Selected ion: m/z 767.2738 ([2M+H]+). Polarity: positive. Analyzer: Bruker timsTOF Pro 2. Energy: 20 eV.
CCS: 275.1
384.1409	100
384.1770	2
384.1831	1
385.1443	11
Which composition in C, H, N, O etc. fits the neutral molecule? C17H25N3O3S2
Parent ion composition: C34H51N6O6S4+
